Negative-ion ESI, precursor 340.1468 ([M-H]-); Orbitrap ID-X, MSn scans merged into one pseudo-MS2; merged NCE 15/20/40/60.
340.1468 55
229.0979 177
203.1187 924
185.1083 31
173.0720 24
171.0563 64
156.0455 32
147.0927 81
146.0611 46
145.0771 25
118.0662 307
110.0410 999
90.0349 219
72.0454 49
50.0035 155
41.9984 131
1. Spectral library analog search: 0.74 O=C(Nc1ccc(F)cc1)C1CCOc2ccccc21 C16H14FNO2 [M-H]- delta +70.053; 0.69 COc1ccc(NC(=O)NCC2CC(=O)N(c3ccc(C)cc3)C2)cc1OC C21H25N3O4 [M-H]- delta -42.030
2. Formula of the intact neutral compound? C19H20FN3O2
3. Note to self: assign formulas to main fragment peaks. 203.1187 C12H15N2O-, 118.0662 C8H8N-, 110.0410 C6H5FN-
4. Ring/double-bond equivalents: 11
5. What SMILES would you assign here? CCC(=O)N1CCc2ccc(NC(=O)Nc3ccccc3F)cc2C1
